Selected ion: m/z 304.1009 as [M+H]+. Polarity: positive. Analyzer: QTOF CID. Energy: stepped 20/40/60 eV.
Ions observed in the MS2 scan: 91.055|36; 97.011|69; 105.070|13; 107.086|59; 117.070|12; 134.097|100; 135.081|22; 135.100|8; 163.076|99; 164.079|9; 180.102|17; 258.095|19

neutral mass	303.0929
precursor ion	C16H18NO3S+
fragments	258.095 C15H16NOS+; 180.102 C10H14NO2+; 163.076 C10H11O2+; 135.081 C9H11O+; 134.097 C9H12N+; 107.086 C8H11+; 97.011 C5H5S+; 91.055 C7H7+
neutral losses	CH2O2 (formic acid (or H2O + CO)) to 258.095
diagnostic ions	91.055 = benzyl/tropylium
formula	C16H17NO3S
rdbe	9
groups	carboxylic acid; amide; benzene ring; thiophene
smiles	O=C(O)C(NC(=O)Cc1ccsc1)c1cc(C)cc(C)c1
